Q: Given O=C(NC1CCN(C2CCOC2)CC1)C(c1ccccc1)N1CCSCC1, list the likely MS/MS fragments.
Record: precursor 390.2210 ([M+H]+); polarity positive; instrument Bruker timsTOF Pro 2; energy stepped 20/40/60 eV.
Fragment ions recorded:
390.2230;100 C21H32N3O2S+
192.0852;73 C11H14NS+
152.1079;21 C9H14NO+
164.0540;16 C9H10NS+
136.0226;7
126.0925;4 C7H12NO+
154.1236;3 C9H16NO+
82.0665;2 C5H8N+
CCS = 196.8
